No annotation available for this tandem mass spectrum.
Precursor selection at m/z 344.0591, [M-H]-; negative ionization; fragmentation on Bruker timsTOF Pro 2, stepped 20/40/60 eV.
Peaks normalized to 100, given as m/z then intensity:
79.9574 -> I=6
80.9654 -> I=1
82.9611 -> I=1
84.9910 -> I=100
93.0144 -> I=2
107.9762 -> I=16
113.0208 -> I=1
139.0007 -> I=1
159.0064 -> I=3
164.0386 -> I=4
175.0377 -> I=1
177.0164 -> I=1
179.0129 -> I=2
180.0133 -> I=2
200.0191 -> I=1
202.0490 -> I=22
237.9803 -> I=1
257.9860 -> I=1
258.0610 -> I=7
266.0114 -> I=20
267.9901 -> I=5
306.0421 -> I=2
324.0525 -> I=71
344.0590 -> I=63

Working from [M-H]-: M = 344.0591 + 1.0073 = 345.0664 Da.
Considering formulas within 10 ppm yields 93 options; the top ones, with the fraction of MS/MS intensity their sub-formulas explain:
C9H10F2N9O2P +0.2 ppm, 97%
C11H13F5N3O2P -0.5 ppm, 95%
C12H15F4NO4S +1.7 ppm, 100%
The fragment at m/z 79.9574 argues against C9H10F2N9O2P, since only C12H15F4NO4S gives a fit, namely O3S-.
We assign C12H15F4NO4S, which fits the MS/MS peaks best (+1.7 ppm; RDBE = 4).
Peak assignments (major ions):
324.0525 C12H13F3NO4S-, loss of hydrogen fluoride (FH)
258.0610 C11H13FNO3S-, loss of CHF3O
164.0386 C5H10NO3S-, loss of C7H4F4O
84.9910 CF3O-, loss of C11H14FNO3S
79.9574 O3S-, loss of C12H14F4NO
Which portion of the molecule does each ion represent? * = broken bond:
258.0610 *c1cccc(F)c1S(=O)(=O)NCCC(O)CC
164.0386 *S(=O)(=O)NCCC(O)CC
84.9910 *OC(F)(F)F
Record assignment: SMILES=CCC(O)CCNS(=O)(=O)c1c(F)cccc1OC(F)(F)F; formula=C12H15F4NO4S
